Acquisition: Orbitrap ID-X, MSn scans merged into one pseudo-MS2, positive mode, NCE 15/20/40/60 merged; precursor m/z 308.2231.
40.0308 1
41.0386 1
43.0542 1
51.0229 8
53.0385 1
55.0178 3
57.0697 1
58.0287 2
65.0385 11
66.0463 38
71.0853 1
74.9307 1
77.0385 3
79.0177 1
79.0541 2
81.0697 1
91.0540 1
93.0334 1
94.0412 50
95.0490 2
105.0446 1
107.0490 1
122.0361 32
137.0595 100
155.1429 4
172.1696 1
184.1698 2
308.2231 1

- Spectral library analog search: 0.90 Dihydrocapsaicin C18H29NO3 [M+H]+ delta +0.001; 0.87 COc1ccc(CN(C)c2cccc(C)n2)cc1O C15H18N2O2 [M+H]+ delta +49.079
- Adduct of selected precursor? [M+H]+
- What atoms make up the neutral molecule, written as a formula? C18H29NO3
- Assign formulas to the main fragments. 137.0595 C8H9O2+; 94.0412 C6H6O+; 66.0463 C5H6+
- Any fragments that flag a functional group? 77.0385 = phenyl
- Compound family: Phenols
- Structural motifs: amide, phenol, methoxy, benzene ring, long alkyl chain
- Name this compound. n-vanillyldecanamide
- SMILES: CCCCCCCCCC(=O)NCc1ccc(O)c(OC)c1
- Which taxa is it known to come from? Capsicum annuum
